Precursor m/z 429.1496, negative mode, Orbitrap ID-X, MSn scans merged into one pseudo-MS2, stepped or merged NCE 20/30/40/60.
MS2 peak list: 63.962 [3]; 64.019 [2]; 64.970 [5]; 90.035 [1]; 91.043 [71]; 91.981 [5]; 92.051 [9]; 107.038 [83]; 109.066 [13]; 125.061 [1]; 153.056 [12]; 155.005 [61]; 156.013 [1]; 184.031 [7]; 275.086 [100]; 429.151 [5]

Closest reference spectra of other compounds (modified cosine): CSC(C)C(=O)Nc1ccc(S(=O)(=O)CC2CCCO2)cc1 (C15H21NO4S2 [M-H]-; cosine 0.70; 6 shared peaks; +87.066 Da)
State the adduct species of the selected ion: [M-H]-
Neutral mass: 430.1562
Candidate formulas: C12H22ClF3N10O2 (+0.2 ppm), C22H26N2O5S (+1.5 ppm), C17H27ClN6O3S (+3.5 ppm), C20H23FN6O2S (-4.3 ppm), C18H17F3N10 (-4.9 ppm); 97 CHNOPSFCl formulas within 5 ppm
From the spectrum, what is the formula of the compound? C22H26N2O5S
Elemental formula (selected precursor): C22H25N2O5S-
Which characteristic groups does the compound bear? carboxylic acid; amide; sulfonamide; benzene ring
Q: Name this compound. 2-[(4-{[benzyl(methyl)amino]sulfonyl}anilino)carbonyl]cyclohexanecarboxylic acid
SMILES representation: CN(Cc1ccccc1)S(=O)(=O)c1ccc(NC(=O)C2CCCCC2C(=O)O)cc1
